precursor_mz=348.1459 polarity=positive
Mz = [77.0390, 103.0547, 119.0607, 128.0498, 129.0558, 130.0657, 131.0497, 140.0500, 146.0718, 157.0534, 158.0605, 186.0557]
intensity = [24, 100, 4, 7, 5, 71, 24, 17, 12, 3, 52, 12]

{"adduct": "[M+H]+", "neutral_mass": "347.1382", "formula": "C19H17N5O2", "precursor_ion": "C19H18N5O2+", "name": "N-{2-[(3-cyanopyridin-2-yl)amino]ethyl}-6-(furan-2-yl)-2-methylpyridine-3-carboxamide", "smiles": "Cc1nc(-c2ccco2)ccc1C(=O)NCCNc1ncccc1C#N", "instrument": "Bruker timsTOF Pro 2", "collision_energy": "60 eV", "ccs": "186.4"}
